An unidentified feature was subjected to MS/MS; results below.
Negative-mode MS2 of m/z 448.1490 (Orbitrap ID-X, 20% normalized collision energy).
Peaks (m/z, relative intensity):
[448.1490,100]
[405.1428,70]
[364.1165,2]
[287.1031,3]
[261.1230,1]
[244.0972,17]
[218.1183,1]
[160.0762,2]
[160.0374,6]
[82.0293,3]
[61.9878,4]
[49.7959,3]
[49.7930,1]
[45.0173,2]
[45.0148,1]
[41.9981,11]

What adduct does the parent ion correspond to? [M-H]-. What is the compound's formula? C22H22F3N3O4. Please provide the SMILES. COCCOc1ccc(C2NC(=O)NC(C)=C2C(=O)Nc2ccccc2C(F)(F)F)cc1.
